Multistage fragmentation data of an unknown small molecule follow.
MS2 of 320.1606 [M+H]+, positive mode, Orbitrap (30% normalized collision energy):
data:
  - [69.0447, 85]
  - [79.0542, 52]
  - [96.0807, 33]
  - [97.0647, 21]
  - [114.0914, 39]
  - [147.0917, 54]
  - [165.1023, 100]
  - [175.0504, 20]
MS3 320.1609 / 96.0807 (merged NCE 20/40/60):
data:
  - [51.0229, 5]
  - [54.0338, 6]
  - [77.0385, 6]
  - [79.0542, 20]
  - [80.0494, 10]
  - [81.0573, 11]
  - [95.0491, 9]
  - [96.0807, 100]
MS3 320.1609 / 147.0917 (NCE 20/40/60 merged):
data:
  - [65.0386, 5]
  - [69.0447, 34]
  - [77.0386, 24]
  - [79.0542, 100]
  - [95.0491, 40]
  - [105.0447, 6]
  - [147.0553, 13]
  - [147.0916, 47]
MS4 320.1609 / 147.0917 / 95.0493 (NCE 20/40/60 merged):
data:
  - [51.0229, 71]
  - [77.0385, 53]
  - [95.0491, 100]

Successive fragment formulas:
C16H22N3O4+, minus C10H12N2O4 gives C6H10N+
C16H22N3O4+, minus C7H11NO4 gives C9H11N2+
{"formula": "C16H21N3O4", "smiles": "COCc1ccoc1C(=O)NC1CC(Cn2cccn2)CC1O"}
